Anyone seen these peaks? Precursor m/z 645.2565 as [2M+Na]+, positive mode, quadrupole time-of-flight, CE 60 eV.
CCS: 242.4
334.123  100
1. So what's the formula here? C16H19F2NO3
2. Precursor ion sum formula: C32H38F4N2NaO6+
3. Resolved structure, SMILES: Cc1cc(F)c(C(=O)N2CCCCC2CCC(=O)O)cc1F
